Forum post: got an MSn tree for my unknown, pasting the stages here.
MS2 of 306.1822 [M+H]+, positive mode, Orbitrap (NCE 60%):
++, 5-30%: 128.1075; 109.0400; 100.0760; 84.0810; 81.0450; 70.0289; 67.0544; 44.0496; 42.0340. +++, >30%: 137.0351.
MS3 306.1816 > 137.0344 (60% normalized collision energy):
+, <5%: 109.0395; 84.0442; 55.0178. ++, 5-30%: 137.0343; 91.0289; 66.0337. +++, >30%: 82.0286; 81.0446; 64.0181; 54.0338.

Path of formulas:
C16H24N3O3+ -(C10H19NO)-> C6H5N2O2+
Formula: C16H23N3O3
Smiles: CC(C)Oc1ncccc1NC(=O)N1CCOCC2(CC2)C1
